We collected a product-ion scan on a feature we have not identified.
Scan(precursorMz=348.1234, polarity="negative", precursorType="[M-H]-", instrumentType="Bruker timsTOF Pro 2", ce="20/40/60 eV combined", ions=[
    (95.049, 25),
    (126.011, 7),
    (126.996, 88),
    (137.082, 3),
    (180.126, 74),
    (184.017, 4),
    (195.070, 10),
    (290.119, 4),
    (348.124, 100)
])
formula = C16H20ClN5O2
smiles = c1cc(OCC(=O)N2CCN(Cc3n[nH]c(C)n3)CC2)ccc1Cl
